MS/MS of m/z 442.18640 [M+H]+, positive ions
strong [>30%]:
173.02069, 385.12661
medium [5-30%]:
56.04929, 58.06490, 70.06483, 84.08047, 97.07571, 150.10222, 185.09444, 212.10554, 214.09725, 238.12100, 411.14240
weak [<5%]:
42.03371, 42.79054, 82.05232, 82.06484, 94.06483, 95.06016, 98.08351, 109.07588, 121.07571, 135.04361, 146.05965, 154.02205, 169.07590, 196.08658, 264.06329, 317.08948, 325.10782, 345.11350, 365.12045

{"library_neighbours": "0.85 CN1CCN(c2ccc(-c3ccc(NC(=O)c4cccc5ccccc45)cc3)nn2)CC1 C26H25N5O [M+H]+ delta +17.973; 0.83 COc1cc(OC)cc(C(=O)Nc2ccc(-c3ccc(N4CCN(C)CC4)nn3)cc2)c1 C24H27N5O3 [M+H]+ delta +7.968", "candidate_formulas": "C12H25ClF5N9O (+0.1 ppm), C17H27N7O5S (-0.7 ppm), C23H22F3N5O (+3.4 ppm); 82 CHNOPSFCl formulas within 5 ppm", "formula": "C23H22F3N5O", "fragments": "411.14240 C22H18F3N4O+, 385.12661 C20H16F3N4O+, 212.10554 C12H12N4+, 185.09444 C11H11N3+, 173.02069 C8H4F3O+, 150.10222 C8H12N3+, 97.07571 C5H9N2+, 84.08047 C5H10N+", "groups": "amide, tertiary amine, benzene ring, piperazine, trifluoromethyl", "smiles": "CN1CCN(c2ccc(-c3cccc(NC(=O)c4ccc(C(F)(F)F)cc4)c3)nn2)CC1", "instrument": "Orbitrap ID-X", "collision_energy": "NCE 60%"}
